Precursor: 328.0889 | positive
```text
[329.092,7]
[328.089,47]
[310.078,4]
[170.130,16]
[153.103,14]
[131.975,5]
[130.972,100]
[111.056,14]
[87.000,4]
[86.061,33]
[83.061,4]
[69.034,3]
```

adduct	[M+H]+
candidate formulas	C12H12ClF2N7 (+1.7 ppm), C14H18ClN3O2S (+2.4 ppm), C11H16ClF6NO (-2.6 ppm), C12H11F6N3O (+3.0 ppm), C9H16ClF2N7S (-8.6 ppm); 73 CHNOPSFCl formulas within 10 ppm
formula	C14H18ClN3O2S
smiles	CC(C)c1noc(CCCNC(=O)Cc2ccc(Cl)s2)n1
instrument	Bruker timsTOF Pro 2
collision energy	20/40/60 eV combined
ccs	177.5
